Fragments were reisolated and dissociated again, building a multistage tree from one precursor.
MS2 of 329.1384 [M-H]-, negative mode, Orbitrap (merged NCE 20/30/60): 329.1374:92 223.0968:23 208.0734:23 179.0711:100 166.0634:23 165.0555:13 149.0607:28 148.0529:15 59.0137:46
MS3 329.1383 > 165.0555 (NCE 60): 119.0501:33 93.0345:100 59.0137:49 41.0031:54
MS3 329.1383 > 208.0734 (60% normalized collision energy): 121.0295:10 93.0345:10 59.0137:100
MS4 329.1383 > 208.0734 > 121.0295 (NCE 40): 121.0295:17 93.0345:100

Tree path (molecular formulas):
C19H21O5- -(C10H12O2)-> C9H9O3-
C19H21O5- -(C8H9O)-> C11H12O4- -(C4H7O2)-> C7H5O2-
Which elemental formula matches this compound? C19H22O5. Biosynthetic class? Shikimates and Phenylpropanoids / Diarylheptanoids / Linear diarylheptanoids. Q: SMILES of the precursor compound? COc1cc(CCCOC(=O)CCc2ccc(O)cc2)ccc1O. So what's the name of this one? 3-(4-hydroxy-3-methoxyphenyl)propyl 3-(4-hydroxyphenyl)propanoate. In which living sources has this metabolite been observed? Dendrobium plicatile.
